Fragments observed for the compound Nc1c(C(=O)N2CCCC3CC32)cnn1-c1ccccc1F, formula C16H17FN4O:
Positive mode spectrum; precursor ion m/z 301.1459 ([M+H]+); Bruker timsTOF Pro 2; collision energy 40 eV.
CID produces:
big peaks (>30%): 204.0574 [C10H7FN3O+] 176.0626 [C9H7FN3+] 162.0356 161.0516 [C9H6FN2+] 149.0516 98.0967 [C6H12N+]
mid-size peaks (5-30%): 137.0518
